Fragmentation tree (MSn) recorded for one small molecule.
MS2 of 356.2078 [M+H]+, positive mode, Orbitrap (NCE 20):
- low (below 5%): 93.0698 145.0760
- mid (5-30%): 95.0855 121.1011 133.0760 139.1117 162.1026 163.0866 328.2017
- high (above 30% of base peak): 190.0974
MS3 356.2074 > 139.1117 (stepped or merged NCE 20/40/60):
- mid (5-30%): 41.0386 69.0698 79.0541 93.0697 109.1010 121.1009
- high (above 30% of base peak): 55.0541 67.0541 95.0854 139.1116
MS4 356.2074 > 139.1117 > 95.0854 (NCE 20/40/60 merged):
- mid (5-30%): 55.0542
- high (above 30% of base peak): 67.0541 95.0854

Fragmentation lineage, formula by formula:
C19H26N5O2+ -(C10H11N5O)-> C9H15O+ -(C2H4O)-> C7H11+
FORMULA: C19H25N5O2
SMILES: Cc1ccc(-c2nnn(CC(=O)NC3CCCC34CCOCC4)n2)cc1
